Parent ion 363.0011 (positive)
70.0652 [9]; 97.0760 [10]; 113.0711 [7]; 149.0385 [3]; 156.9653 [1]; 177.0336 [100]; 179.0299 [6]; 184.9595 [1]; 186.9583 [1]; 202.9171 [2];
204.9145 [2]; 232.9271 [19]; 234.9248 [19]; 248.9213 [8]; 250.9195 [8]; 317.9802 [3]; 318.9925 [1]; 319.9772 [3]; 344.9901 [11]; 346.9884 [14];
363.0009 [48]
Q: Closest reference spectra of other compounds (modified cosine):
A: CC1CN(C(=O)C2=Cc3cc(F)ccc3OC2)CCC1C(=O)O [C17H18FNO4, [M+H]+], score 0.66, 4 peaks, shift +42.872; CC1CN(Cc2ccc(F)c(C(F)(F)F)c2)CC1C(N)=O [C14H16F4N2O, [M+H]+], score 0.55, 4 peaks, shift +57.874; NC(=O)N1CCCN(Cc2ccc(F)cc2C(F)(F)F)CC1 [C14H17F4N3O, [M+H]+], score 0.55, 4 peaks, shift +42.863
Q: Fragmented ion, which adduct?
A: [M+H]+
Q: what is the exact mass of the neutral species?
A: 361.9936
Q: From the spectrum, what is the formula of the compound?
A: C12H15BrN2O4S
Q: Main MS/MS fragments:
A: 344.9901 C12H14BrN2O3S+, 317.9802 C11H13BrNO3S+, 248.9213 C7H6BrO3S+, 232.9271 C7H6BrO2S+, 177.0336 C5H9N2O3S+, 113.0711 C5H9N2O+, 97.0760 C5H9N2+, 70.0652 C4H8N+
Q: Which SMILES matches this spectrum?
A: COc1ccc(Br)cc1S(=O)(=O)NC1CCCNC1=O
Q: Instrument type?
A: Bruker timsTOF Pro 2
Q: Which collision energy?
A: 20 eV
Q: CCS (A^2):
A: 170.3
